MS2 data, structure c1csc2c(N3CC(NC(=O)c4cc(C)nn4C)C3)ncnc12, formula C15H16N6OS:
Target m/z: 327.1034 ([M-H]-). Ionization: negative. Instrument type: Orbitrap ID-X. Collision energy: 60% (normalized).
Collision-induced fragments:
41.9980 : 98 [CNO-]; 54.0343 : 100 [C3H4N-]; 95.0608 : 38 [C5H7N2-]; 149.0172 : 45 [C7H5N2S-]; 150.0124 : 58; 176.0280 : 24 [C8H6N3S-]
